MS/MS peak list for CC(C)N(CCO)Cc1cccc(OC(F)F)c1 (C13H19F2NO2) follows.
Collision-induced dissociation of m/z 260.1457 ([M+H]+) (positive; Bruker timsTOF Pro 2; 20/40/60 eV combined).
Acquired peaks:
77.039 / 11.5 "C6H5+";
79.055 / 4.4 "C6H7+";
83.030 / 15.0;
102.092 / 3.3 "C5H12NO+";
107.050 / 30.0 "C7H7O+";
109.045 / 41.4 "C7H6F+";
157.047 / 100.0 "C8H7F2O+";
218.099 / 10.7 "C10H14F2NO2+";
260.146 / 54.9 "C13H20F2NO2+"
Ion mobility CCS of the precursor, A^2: 154.7
